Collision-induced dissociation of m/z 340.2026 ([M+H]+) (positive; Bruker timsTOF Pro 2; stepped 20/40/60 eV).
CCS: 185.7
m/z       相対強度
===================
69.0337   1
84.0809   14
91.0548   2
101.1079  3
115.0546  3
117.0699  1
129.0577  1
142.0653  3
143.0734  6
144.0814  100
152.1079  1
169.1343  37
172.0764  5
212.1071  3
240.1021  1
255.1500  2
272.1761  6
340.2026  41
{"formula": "C20H25N3O2", "smiles": "Cc1cccc2c(CC(=O)N3CCC(NC(=O)C4CC4)CC3)c[nH]c12"}
